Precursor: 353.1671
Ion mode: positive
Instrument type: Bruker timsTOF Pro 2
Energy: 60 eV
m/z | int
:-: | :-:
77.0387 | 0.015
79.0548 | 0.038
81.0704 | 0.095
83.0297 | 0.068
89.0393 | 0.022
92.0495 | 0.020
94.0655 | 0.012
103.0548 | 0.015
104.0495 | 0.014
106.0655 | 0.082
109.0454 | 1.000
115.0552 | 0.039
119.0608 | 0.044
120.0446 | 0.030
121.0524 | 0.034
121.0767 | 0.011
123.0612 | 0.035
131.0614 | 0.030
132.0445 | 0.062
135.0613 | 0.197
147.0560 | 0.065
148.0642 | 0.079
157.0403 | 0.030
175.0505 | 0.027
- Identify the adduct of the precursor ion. [M+H]+
- Formulas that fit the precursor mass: C21H21FN2O2 (+3.2 ppm), C12H24F4N2O5 (-6.6 ppm), C11H25FN8S2 (-8.3 ppm); 56 CHNOPSFCl formulas within 10 ppm
- Elemental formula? C21H21FN2O2
- Which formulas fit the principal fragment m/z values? 135.0613 C9H8F+, 132.0445 C8H6NO+, 123.0612 C8H8F+, 119.0608 C7H7N2+, 109.0454 C7H6F+, 106.0655 C7H8N+, 81.0704 C6H9+, 79.0548 C6H7+
- Any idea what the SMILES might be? O=C1NCc2ccc(NC(=O)C3(c4cccc(F)c4)CCCCC3)cc21
